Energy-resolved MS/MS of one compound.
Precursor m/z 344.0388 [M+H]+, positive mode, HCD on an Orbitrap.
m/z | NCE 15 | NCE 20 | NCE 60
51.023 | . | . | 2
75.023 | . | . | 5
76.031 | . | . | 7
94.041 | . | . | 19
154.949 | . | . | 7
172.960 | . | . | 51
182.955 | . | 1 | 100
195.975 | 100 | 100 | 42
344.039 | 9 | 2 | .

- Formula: C16H14BrN3O
- Top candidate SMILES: CC(=Nn1c(C)cc(C)c(C#N)c1=O)c1ccc(Br)cc1
